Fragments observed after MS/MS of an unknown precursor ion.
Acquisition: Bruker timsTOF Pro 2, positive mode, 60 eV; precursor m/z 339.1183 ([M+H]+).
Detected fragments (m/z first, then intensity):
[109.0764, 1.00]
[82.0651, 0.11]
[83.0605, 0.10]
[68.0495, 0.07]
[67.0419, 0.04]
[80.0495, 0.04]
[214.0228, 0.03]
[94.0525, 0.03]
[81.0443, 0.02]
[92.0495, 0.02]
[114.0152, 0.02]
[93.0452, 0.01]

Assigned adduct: [M+H]+. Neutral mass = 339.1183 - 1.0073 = 338.1110 Da.
81 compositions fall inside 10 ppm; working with C14H13F3N6O (+2.2 ppm; RDBE 10).
Fragment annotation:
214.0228 C8H3F3N3O+, loss of C6H11N3
109.0764 C6H9N2+, loss of C8H5F3N4O
83.0605 C4H7N2+, loss of C10H7F3N4O
80.0495 C5H6N+, loss of C9H8F3N5O
The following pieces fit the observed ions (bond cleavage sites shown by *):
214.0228 *C(=O)c1cc2nccc(C(F)(F)F)n2n1
109.0764 *C(C)c1ccn(C)n1
83.0605 *c1ccn(C)n1
Our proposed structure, CC(NC(=O)c1cc2nccc(C(F)(F)F)n2n1)c1ccn(C)n1, matches the formula C14H13F3N6O.
